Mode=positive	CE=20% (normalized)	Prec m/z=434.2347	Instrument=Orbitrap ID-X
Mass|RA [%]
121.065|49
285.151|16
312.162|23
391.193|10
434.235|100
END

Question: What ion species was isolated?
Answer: [M+H]+
Question: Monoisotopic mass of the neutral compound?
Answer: 433.2278
Question: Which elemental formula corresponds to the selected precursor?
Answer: C25H29FN5O+
Question: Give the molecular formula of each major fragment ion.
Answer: 391.193 C23H24FN4O+, 312.162 C17H19FN5+, 285.151 C16H18FN4+, 121.065 C8H9O+
Question: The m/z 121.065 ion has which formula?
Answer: C8H9O+
Question: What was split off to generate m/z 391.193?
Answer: C2H5N
Question: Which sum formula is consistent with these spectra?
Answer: C25H28FN5O
Question: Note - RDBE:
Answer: 14
Question: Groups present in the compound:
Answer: methoxy; tertiary amine; aniline nitrogen; benzene ring; piperazine; pyrimidine; aryl fluoride
Question: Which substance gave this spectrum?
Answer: 1-(2-FLUOROPHENYL)-4-{6-[(2-METHOXYPHENYL)METHYL]-5H,6H,7H,8H-PYRIDO[4,3-D]PYRIMIDIN-2-YL}PIPERAZINE
Question: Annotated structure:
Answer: COc1ccccc1CN1CCc2nc(N3CCN(c4ccccc4F)CC3)ncc2C1
